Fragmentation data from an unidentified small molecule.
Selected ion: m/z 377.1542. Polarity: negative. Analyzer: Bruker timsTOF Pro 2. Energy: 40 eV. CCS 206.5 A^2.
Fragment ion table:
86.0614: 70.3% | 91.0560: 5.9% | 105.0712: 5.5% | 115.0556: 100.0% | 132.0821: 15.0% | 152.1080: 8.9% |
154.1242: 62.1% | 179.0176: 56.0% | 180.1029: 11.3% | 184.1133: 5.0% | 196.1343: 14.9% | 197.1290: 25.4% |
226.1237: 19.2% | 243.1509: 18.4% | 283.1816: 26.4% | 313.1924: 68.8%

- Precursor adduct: [M-H]-
- Formula: C19H26N2O4S
- SMILES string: CC(C)C(=O)N1CCC(C(=O)NC2CS(=O)(=O)Cc3ccccc32)CC1
